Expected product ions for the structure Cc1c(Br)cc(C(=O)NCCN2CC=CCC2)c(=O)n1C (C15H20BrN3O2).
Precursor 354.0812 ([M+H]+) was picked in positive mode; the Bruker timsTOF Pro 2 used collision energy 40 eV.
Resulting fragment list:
226.982 ... 666
227.966 ... 441
271.008 ... 999
